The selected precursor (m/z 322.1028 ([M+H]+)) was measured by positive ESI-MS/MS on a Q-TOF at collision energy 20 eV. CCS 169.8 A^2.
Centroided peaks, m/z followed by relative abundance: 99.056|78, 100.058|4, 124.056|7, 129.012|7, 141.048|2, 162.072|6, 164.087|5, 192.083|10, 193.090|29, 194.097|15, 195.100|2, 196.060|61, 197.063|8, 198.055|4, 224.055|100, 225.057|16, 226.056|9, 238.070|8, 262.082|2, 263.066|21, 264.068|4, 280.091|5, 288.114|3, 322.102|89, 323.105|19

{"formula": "C15H16FN3O2S", "smiles": "Cc1nc(CSC2CCCN(c3cccc(F)c3)C2=O)no1"}
